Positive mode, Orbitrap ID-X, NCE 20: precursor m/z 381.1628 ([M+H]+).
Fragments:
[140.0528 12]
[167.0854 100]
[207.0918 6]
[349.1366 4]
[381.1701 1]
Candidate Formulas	C12H28ClF2N4O3P (-0.1 ppm), C22H24N2O2S (-0.9 ppm), C23H25O3P (+3.7 ppm); 50 CHNOPSFCl formulas within 5 ppm
Formula	C22H24N2O2S
Precursor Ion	C22H25N2O2S+
Smiles	COC(CNC(=O)NC(c1ccccc1)c1ccccc1)c1ccc(C)s1
